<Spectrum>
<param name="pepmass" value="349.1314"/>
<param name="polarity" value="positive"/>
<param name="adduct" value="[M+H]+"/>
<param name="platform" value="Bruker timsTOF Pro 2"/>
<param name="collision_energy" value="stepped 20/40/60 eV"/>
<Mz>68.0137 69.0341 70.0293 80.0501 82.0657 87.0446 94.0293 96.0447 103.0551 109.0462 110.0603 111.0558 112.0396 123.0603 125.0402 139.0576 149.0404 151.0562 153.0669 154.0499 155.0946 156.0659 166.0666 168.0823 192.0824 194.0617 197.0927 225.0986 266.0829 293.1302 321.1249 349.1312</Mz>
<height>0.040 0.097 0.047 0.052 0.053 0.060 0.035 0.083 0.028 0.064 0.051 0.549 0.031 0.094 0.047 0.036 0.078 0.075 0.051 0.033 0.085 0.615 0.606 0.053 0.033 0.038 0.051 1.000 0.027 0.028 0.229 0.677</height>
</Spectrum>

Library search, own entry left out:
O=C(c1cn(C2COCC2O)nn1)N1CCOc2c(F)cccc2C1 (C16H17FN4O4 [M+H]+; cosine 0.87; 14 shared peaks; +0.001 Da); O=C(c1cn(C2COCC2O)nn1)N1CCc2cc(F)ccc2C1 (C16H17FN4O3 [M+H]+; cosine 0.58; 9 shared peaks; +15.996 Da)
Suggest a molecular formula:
C16H17FN4O4
Fragment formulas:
225.0986 C9H13N4O3+; 166.0666 C9H9FNO+; 149.0404 C9H6FO+; 123.0603 C8H8F+; 69.0341 C4H5O+
Which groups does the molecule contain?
amide, alcohol, benzene ring, aryl fluoride
SMILES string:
O=C(c1cn(C2COCC2O)nn1)N1CCOc2cccc(F)c2C1
Which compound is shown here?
(3S,4R)-4-[4-(6-fluoro-2,3,4,5-tetrahydro-1,4-benzoxazepine-4-carbonyl)-1H-1,2,3-triazol-1-yl]oxolan-3-ol
